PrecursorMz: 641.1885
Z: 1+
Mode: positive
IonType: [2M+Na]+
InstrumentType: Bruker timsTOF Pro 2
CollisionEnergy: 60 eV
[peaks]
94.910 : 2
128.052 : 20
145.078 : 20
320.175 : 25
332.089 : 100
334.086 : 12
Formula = C13H16ClN5O2
Precursor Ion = C26H32Cl2N10NaO4+
Smiles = O=C(NC1CC(Cn2cccn2)CC1O)c1[nH]ncc1Cl
